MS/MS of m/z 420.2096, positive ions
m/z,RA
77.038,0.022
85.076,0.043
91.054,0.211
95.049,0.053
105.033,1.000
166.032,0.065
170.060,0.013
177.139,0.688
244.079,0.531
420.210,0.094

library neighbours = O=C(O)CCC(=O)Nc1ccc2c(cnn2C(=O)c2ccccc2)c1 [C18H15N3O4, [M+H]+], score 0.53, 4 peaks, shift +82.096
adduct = [M+H]+
candidate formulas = C19H32Cl2FN5 (+1.1 ppm), C25H29N3OS (-1.9 ppm), C19H34ClF4NS (-3.2 ppm); 54 CHNOPSFCl formulas within 5 ppm
formula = C25H29N3OS
fragments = 244.079 C14H14NOS+, 177.139 C11H17N2+, 166.032 C8H8NOS+, 105.033 C7H5O+, 91.054 C7H7+, 85.076 C4H9N2+
smiles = CCc1cc(CN2CCN(Cc3ccccc3)CC2)c(NC(=O)c2ccccc2)s1
instrument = Orbitrap ID-X
collision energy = merged NCE 20/30/60
